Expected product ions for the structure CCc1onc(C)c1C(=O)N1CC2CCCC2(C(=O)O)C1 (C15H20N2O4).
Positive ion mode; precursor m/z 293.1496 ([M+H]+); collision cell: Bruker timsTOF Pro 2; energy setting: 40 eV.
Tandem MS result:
mz;height
81.0718;3
82.0298;52
93.0708;3
110.0974;11
138.0560;100
247.1454;5
Ion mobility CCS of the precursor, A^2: 165.8
